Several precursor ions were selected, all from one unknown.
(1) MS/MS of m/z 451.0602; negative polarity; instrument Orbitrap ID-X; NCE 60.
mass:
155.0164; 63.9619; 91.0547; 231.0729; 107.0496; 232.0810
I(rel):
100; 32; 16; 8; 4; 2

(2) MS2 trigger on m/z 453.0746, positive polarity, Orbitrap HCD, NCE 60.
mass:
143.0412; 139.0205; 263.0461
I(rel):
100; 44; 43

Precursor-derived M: 452.0675 from 451.0602 as [M-H]-; 452.0673 from 453.0746 as [M+H]+.
Which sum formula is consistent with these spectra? C20H18F2N2O4S2
Major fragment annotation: from the [M-H]- precursor, 91.0547 C7H7-, 63.9619 O2S-
Please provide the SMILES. Cc1ccc(S(=O)(=O)Nc2cc(F)c(F)cc2NS(=O)(=O)c2ccc(C)cc2)cc1
